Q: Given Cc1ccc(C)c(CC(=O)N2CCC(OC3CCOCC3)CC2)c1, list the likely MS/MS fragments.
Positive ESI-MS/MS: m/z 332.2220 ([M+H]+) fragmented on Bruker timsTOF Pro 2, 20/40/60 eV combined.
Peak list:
67.0543;2 "C5H7+" | 84.0810;68 "C5H10N+" | 91.0544;12 "C7H7+" | 102.0915;6 "C5H12NO+" | 103.0544;3 "C8H7+" | 104.0617;3 "C8H8+" | 117.0701;4 "C9H9+" | 119.0858;89 "C9H11+" | 160.1126;5 "C11H14N+" | 186.1490;11 "C10H20NO2+" | 188.1075;17 "C12H14NO+" | 230.1545;17 "C15H20NO+" | 248.1650;20 "C15H22NO2+" | 332.2227;100 "C20H30NO3+"
